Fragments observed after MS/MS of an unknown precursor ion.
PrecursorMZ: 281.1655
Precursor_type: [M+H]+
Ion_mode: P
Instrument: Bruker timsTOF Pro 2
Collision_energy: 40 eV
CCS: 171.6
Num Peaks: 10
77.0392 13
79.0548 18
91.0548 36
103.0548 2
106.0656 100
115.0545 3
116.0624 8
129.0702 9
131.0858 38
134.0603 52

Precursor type [M+H]+; M(neutral) = 281.1655 - 1.0073 = 280.1582 Da.
Considering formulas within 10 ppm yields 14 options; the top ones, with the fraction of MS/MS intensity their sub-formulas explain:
C15H21FN2O2 -1.7 ppm, 89%
C18H20N2O +2.4 ppm, 89%
C15H24N2OS -9.7 ppm, 89%
Parsimony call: C18H20N2O (+2.4 ppm, RDBE 10) beats C15H21FN2O2, which covers the fragments equally but needs more heteroatom kinds.
Taking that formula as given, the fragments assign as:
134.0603 C8H8NO+, loss of C10H13N
131.0858 C10H11+, loss of C8H10N2O
106.0656 C7H8N+, loss of C11H13NO
91.0548 C7H7+, loss of C11H14N2O; benzyl/tropylium
79.0548 C6H7+, loss of C12H14N2O
Annotated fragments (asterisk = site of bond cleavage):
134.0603 *C(=O)c1cccc(NC)c1
131.0858 *CCC(C*)c1ccccc1
106.0656 *c1cccc(NC)c1
91.0548 *C(*)c1ccccc1
We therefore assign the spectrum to CNc1cccc(C(=O)N2CCC(c3ccccc3)C2)c1, a compound of formula C18H20N2O.
Isomers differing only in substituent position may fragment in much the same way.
